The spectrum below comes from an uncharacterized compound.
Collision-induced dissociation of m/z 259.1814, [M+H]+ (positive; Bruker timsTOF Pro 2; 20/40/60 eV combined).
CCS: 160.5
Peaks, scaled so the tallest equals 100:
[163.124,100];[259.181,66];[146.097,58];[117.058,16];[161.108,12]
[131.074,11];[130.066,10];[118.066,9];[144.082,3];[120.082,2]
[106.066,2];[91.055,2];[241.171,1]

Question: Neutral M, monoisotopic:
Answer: 258.1732
Question: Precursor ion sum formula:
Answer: C16H23N2O+
Question: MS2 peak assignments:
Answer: 163.124 C10H15N2+, 161.108 C10H13N2+, 146.097 C10H12N+, 144.082 C10H10N+, 131.074 C9H9N+, 130.066 C9H8N+, 118.066 C8H8N+, 117.058 C8H7N+
Question: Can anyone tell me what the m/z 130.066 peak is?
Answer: C9H8N+
Question: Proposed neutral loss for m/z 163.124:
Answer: C6H8O
Question: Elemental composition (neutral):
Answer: C16H22N2O
Question: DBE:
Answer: 7
Question: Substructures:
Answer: amide; pyridine; piperidine
Question: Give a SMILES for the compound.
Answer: O=C(CC1CCC1)N1CCC(c2ccccn2)CC1
